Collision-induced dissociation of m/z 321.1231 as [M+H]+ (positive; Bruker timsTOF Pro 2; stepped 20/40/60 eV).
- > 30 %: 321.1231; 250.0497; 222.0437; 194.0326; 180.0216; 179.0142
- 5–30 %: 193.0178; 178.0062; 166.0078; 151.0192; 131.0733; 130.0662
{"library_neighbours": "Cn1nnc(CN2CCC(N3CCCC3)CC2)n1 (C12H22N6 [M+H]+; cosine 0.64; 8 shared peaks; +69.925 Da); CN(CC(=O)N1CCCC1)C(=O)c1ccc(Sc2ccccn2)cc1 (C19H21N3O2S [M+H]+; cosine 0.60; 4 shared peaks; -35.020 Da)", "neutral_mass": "320.1152", "formula": "C14H17ClN6O", "precursor_ion": "C14H18ClN6O+", "fragments": "250.0497 C10H9ClN5O+, 180.0216 C9H7ClNO+, 166.0078 C8H5ClNO+", "smiles": "Cn1nnc(CNc2ccc(Cl)cc2C(=O)N2CCCC2)n1"}
